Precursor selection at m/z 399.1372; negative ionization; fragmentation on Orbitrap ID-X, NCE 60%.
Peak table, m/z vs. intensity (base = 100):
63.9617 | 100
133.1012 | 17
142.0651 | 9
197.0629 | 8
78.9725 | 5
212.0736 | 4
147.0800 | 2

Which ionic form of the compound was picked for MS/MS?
[M-H]-
Candidate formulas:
C14H26F6N2S2 (+0.8 ppm), C19H26FO6P (-1.6 ppm), C21H24N2O4S (-3.0 ppm); 78 CHNOPSFCl formulas within 5 ppm
Write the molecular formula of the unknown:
C21H24N2O4S
Product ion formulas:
197.0629 C10H13O2S-; 142.0651 C10H8N-; 133.1012 C10H13-; 78.9725 HNO2S-; 63.9617 O2S-
m/z 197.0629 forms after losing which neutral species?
C11H10N2O2
Structure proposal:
O=S(=O)(NC(Cc1c[nH]c2ccccc12)C(=O)O)c1c(C)c(C)cc(C)c1C
